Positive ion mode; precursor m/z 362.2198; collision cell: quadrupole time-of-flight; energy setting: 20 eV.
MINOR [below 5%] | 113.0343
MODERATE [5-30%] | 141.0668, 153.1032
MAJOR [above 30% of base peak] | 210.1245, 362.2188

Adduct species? [M+H]+. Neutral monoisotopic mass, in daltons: 361.2114. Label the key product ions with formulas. 210.1245 C10H16N3O2+, 153.1032 C8H13N2O+, 141.0668 C6H9N2O2+. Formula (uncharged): C18H27N5O3. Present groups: imide; tertiary amine; urea; pyridine; pyrrolidine. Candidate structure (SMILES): CN(C)Cc1cc(OC2CCN(CCCN3C(=O)CNC3=O)C2)ccn1.
